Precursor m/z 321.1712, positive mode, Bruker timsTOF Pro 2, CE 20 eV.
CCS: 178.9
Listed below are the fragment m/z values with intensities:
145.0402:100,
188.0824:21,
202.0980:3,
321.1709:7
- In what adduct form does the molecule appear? [M+H]+
- neutral_monoisotopic_mass: 320.1637
- Proposed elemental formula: C19H20N4O
- Annotate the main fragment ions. 202.0980 C11H12N3O+, 188.0824 C10H10N3O+, 145.0402 C8H5N2O+
- Product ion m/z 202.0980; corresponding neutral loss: C8H9N
- Proposed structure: CN1CCN(C(=O)c2cnn3ccccc23)C(c2ccccc2)C1
